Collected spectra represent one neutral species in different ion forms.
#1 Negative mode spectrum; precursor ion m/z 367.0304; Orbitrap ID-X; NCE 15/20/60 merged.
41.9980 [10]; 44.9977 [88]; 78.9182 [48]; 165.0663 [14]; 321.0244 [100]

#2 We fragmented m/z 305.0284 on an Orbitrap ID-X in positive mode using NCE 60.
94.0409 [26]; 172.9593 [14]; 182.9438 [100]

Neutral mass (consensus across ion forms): 322.0322 from 367.0304 as [M+HCOO]-; 322.0317 from 305.0284 as [M+H-H2O]+
Assigned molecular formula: C14H15BrN2O2
Peak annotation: from the [M+HCOO]- precursor, 321.0244 C14H14BrN2O2-, 165.0663 C8H9N2O2-, 78.9182 Br-, 41.9980 CNO-
Which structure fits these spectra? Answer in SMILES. Cn1cccc1C(O)CNC(=O)c1ccccc1Br
